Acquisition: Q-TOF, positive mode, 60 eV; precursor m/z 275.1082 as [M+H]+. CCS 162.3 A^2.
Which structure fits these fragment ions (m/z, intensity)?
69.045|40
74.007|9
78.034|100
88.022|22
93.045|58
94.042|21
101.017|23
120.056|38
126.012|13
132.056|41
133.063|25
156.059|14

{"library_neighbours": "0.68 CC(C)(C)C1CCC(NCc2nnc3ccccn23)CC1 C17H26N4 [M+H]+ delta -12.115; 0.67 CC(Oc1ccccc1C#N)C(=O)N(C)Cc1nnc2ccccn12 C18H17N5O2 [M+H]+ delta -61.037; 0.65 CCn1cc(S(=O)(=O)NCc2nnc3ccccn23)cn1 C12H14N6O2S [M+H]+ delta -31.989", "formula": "C12H14N6S", "smiles": "CCc1nsc(N(C)Cc2nnc3ccccn23)n1", "name": "3-ethyl-N-methyl-N-({[1,2,4]triazolo[4,3-a]pyridin-3-yl}methyl)-1,2,4-thiadiazol-5-amine"}
